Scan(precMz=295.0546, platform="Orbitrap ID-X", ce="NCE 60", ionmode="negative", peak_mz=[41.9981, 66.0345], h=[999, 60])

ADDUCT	[M-H]-
FORMULA	C10H11F3N2O5
SMILES	O=c1[nH]c(=O)n(C2CC(O)C(CO)O2)cc1C(F)(F)F
NAME	Trifluridine
